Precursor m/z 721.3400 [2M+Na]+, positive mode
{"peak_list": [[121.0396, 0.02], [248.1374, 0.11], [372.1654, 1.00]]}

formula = C16H23N5O4
precursor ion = C32H46N10NaO8+
fragments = 248.1374 C11H19N3NaO2+
smiles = Cc1conc1NC(=O)NC(c1nc(C(C)C)no1)C1CCOCC1
instrument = Bruker timsTOF Pro 2
collision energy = 40 eV
ccs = 269.5
